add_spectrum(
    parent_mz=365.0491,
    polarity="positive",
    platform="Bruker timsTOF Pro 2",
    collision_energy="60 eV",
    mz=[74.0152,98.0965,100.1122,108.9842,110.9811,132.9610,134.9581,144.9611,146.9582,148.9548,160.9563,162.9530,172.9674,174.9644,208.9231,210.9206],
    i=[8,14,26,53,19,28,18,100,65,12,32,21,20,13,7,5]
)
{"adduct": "[M+H]+", "fragments": "208.9231 C6H3Cl2O2S+; 144.9611 C6H3Cl2+; 108.9842 C6H2Cl+; 100.1122 C6H14N+; 98.0965 C6H12N+; 74.0152 C6H2+", "formula": "C14H18Cl2N2O3S", "rdbe": "6", "groups": "amide, sulfonamide, benzene ring, aryl chloride", "smiles": "O=C(CNS(=O)(=O)c1c(Cl)cccc1Cl)N1CCCCCC1", "name": "N-[2-(azepan-1-yl)-2-oxoethyl]-2,6-dichlorobenzene-1-sulfonamide"}
